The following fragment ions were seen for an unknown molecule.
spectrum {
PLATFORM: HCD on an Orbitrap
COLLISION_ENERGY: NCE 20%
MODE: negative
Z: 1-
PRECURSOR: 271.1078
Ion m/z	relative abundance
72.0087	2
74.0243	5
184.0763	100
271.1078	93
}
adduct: [M-H]-
formula: C15H16N2O3
smiles: CC(=O)c1ccc2cc(NCC(N)C(=O)O)ccc2c1
name: L-ANAP
